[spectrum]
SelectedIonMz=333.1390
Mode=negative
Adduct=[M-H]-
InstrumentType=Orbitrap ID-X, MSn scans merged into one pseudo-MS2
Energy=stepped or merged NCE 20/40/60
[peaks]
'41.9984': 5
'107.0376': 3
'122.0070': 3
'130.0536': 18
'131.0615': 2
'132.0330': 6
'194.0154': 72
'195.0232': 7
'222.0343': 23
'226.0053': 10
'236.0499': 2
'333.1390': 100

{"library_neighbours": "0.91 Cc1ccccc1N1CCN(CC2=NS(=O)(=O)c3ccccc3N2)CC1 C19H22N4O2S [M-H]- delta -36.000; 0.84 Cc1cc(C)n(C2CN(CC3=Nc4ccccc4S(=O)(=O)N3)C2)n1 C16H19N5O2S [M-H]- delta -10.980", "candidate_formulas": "C16H22N4O2S (-0.2 ppm), C10H21F3N4O5 (-0.4 ppm), C14H16F2N8 (-1.0 ppm), C13H26ClF3N2S (+1.6 ppm), C11H23ClN8S (+2.3 ppm); 26 CHNOPSFCl formulas within 5 ppm", "formula": "C16H22N4O2S", "smiles": "O=S1(=O)N=C(CN2CCN(CC3CC3)CC2)Nc2ccccc21"}
